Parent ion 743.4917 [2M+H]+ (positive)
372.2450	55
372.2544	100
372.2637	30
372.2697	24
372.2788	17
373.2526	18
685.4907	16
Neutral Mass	371.2434
Formula	C19H29N7O
Instrument	Bruker timsTOF Pro 2
Collision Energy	40 eV
Ccs	276.7
